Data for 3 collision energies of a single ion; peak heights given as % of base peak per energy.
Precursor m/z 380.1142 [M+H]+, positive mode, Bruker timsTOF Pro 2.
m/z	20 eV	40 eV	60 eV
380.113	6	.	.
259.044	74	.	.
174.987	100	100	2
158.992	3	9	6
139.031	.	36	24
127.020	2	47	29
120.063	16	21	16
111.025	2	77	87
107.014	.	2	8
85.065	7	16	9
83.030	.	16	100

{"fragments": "259.044 C11H12FO4S+, 120.063 C5H8F2N+, 85.065 C5H9O+, 83.030 C5H4F+", "formula": "C16H20F3NO4S", "smiles": "O=S(=O)(c1ccc(OC2CCOCC2)c(F)c1)N(CC(F)F)C1CC1"}
